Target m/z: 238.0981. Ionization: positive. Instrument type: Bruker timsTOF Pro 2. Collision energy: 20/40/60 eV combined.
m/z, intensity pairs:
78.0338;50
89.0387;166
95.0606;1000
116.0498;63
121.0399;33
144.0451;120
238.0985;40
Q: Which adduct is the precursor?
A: [M+H]+
Q: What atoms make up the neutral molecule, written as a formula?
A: C14H11N3O
Q: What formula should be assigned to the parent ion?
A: C14H12N3O+
Q: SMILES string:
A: O=C(Nc1ccncc1)c1cc2ccccc2[nH]1
